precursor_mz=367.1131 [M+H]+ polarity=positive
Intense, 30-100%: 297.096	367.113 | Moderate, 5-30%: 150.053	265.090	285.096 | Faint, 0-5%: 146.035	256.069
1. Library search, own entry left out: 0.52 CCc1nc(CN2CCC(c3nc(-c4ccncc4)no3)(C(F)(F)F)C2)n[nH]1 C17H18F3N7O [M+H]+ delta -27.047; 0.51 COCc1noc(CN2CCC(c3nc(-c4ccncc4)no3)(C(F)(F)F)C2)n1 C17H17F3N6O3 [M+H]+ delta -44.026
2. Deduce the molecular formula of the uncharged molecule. C15H13F3N6O2
3. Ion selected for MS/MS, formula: C15H14F3N6O2+
4. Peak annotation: 297.096 C13H12F3N4O+, 285.096 C12H12F3N4O+, 265.090 C12H11F2N4O+
5. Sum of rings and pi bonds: 11
6. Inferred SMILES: o1ncc(CN2CCC(c3nc(-c4ccccn4)no3)(C(F)(F)F)C2)n1
7. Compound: 2-(5-{1-[(1,2,5-oxadiazol-3-yl)methyl]-3-(trifluoromethyl)pyrrolidin-3-yl}-1,2,4-oxadiazol-3-yl)pyridine
8. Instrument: Bruker timsTOF Pro 2
9. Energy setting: 20 eV
10. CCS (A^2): 175.0
